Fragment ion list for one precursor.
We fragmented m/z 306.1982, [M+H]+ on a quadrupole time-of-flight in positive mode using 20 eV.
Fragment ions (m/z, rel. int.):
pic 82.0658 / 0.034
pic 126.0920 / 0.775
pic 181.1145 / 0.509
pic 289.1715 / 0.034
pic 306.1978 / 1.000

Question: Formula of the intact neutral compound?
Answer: C17H24FN3O
Question: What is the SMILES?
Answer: O=C(CC1CCNCC1)N1CCN(c2ccccc2F)CC1
Question: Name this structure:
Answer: 1-[4-(2-fluorophenyl)piperazin-1-yl]-2-(piperidin-4-yl)ethan-1-one
